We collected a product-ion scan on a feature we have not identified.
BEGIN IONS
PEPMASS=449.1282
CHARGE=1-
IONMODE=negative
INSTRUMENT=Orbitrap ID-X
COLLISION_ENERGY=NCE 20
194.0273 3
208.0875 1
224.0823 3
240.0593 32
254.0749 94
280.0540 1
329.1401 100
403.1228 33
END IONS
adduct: [M+HCOO]-
neutral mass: 404.1307
precursor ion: C23H21N4O4S-
fragments: 403.1228 C22H19N4O2S-, 254.0749 C14H12N3S-, 240.0593 C13H10N3S-
neutral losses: CH2O2 (formic acid from the adduct) to 403.1228
formula: C22H20N4O2S
rdbe: 15
groups: amide, methoxy, thioether, benzene ring, pyrazole, pyrimidine
smiles: COc1ccc(NC(=O)CSc2cc(C)nc3c(-c4ccccc4)cnn23)cc1
